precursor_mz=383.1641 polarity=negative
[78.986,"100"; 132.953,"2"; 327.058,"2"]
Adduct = [M+HCOO]-
Formula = C17H26N2O3S
Fragments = 78.986 CH3O2S-
Smiles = CCS(=O)(=O)CCNC(=O)NC(C)c1ccc2c(c1)CCCC2
Instrument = Bruker timsTOF Pro 2
Collision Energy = 60 eV
Ccs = 193.7
